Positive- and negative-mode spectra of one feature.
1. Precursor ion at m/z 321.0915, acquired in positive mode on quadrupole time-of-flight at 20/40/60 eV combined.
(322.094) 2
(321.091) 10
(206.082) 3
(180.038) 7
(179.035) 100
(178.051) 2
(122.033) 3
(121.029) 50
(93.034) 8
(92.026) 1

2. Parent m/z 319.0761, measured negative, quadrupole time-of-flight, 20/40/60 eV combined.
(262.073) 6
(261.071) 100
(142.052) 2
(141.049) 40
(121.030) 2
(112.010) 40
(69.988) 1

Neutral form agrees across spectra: 320.0842 from 321.0915 as [M+H]+; 320.0834 from 319.0761 as [M-H]-.
- Suggest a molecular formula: C15H16N2O4S
- Write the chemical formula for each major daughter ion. from the [M+H]+ precursor, 179.035 C9H7O4+; 121.029 C7H5O2+; 93.034 C6H5O+
- Report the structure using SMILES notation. CCN(C(=O)c1ccc(OCC(=O)O)cc1)c1nc(C)cs1
